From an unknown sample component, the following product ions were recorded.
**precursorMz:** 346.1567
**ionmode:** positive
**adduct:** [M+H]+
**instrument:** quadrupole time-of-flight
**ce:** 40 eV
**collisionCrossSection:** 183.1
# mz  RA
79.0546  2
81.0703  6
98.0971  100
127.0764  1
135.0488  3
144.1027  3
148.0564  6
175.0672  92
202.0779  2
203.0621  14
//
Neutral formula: C18H20FN3O3. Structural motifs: carboxylic acid; amide; benzene ring; pyrazole; aryl fluoride. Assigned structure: c1cn(-c2ccc(F)cc2)nc1CC(=O)NC1(C(=O)O)CCCCC1. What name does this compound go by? 1-{2-[1-(4-fluorophenyl)-1H-pyrazol-3-yl]acetamido}cyclohexane-1-carboxylic acid.
